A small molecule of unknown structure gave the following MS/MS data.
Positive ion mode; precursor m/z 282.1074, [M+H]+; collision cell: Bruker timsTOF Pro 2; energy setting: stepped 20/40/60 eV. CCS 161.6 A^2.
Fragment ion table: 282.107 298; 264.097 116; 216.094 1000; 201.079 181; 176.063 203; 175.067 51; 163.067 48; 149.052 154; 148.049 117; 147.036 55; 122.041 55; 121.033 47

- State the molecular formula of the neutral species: C13H16FN3OS
- Translate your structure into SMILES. CSCC(C)(O)CNc1ncnc2ccc(F)cc12
